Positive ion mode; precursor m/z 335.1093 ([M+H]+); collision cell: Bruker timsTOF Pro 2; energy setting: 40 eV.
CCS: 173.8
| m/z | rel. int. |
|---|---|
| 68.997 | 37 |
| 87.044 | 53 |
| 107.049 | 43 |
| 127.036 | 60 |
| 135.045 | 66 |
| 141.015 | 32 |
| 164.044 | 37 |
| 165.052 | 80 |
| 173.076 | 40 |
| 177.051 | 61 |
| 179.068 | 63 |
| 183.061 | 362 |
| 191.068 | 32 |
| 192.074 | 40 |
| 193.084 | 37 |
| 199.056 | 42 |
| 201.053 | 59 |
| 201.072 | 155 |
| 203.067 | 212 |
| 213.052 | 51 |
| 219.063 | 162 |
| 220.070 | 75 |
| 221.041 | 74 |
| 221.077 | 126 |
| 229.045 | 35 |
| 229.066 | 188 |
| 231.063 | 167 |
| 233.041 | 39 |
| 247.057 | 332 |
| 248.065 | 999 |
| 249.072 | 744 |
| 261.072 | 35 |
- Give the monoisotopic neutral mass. 334.1017
- Deduce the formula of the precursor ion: C18H17F2O4+
- Peak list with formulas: 249.072 C14H11F2O2+; 248.065 C14H10F2O2+; 183.061 C13H8F+
- Calculated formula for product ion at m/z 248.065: C14H10F2O2+
- Predicted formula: C18H16F2O4
- Inferred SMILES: CC(C)(Oc1cc2c(cc1-c1ccc(F)c(F)c1)CCO2)C(=O)O
- Structure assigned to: 2-{[5-(3,4-difluorophenyl)-2,3-dihydro-1-benzofuran-6-yl]oxy}-2-methylpropanoic acid
